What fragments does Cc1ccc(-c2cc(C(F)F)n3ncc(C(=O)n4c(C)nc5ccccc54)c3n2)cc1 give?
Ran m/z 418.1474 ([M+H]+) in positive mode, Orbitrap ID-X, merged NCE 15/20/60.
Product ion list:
# Ion m/z	rel_int
147.0601	25
154.0647	43
174.0711	77
207.0788	22
211.0663	21
238.0771	22
276.0940	152
286.0788	187
304.0891	999
